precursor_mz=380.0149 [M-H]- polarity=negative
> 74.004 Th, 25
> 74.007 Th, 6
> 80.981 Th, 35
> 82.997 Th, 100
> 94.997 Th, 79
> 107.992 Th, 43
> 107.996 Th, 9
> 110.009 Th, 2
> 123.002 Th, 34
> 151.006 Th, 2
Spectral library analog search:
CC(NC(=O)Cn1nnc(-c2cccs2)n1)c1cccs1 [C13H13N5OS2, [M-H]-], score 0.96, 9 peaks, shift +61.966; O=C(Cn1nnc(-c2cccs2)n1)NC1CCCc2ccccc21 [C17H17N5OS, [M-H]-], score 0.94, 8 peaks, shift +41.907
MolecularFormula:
C15H13Cl2N5OS
MS2 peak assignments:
82.997 C4H3S-, 80.981 C4HS-
From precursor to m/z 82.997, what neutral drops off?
C11H9Cl2N5O
Which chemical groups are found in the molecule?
amide; benzene ring; thiophene; aryl chloride
Give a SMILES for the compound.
O=C(Cn1nnc(-c2cccs2)n1)NCCc1ccc(Cl)cc1Cl
Instrument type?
Bruker timsTOF Pro 2
Which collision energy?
60 eV
CCS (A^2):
185.1
